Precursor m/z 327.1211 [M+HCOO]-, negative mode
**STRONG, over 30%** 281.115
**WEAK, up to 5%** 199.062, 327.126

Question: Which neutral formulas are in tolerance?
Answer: C14H14N6O (0.0 ppm), C16H17F3O (-0.9 ppm), C13H24ClFOS (+3.0 ppm), C12H24FO2PS (+3.7 ppm), C13H27ClS2 (-4.9 ppm); 15 CHNOPSFCl formulas within 5 ppm
Question: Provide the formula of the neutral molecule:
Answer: C14H14N6O
Question: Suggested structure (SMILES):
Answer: Cc1nc(-c2cccc(NC(=O)c3cnn(C)c3)c2)n[nH]1
Question: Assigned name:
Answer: 1-methyl-N-[3-(5-methyl-1H-1,2,4-triazol-3-yl)phenyl]-1H-pyrazole-4-carboxamide
Question: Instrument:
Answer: Orbitrap ID-X
Question: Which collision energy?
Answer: NCE 20%
